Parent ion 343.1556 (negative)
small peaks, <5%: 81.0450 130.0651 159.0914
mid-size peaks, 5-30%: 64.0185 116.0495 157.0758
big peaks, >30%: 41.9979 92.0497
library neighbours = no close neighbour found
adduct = [M-H]-
candidate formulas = C11H26FN4O5P (+1.1 ppm), C21H20N4O (-2.4 ppm), C10H25FN6O4S (-3.9 ppm), C15H25ClN4O3 (+3.9 ppm); 25 CHNOPSFCl formulas within 5 ppm
formula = C21H20N4O
smiles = c1(C(=O)NCCc2c[nH]c3ccccc23)c(C)cnn1-c1ccccc1
instrument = Orbitrap ID-X
collision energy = NCE 60%
